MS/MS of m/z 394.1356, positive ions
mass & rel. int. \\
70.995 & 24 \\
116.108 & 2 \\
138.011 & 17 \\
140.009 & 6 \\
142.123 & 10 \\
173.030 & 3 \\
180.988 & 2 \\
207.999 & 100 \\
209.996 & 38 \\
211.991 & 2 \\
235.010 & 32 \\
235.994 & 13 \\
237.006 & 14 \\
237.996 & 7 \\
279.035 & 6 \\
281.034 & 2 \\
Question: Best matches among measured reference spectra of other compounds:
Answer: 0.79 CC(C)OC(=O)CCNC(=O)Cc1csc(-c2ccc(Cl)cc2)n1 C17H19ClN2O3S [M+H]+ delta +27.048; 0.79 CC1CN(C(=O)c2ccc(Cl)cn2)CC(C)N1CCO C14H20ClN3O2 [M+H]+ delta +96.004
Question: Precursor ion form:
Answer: [M+H]+
Question: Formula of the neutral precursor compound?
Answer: C19H24ClN3O2S
Question: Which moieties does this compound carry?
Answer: amide, alcohol, tertiary amine, benzene ring, piperidine, thiazole, aryl chloride
Question: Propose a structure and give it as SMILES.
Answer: O=C(Cc1csc(-c2ccccc2Cl)n1)NCCN1CCC(CO)CC1
Question: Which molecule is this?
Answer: 2-[2-(2-chlorophenyl)-1,3-thiazol-4-yl]-N-{2-[4-(hydroxymethyl)piperidin-1-yl]ethyl}acetamide
Question: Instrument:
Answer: Bruker timsTOF Pro 2
Question: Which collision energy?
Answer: 60 eV
Question: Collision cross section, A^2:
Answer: 194.7
